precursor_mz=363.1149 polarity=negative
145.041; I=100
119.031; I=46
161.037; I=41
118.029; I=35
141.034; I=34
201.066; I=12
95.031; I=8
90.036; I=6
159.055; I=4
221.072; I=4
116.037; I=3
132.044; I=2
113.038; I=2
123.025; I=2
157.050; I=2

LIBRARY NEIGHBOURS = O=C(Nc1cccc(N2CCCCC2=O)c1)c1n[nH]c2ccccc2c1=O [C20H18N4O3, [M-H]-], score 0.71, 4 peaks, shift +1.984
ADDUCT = [M-H]-
FORMULA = C21H17FN2O3
NAME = N-[2-(cyclopropylcarbamoyl)phenyl]-5-(4-fluorophenyl)furan-2-carboxamide
SMILES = O=C(Nc1ccccc1C(=O)NC1CC1)c1ccc(-c2ccc(F)cc2)o1
INSTRUMENT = Bruker timsTOF Pro 2
COLLISION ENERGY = 60 eV
CCS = 187.2
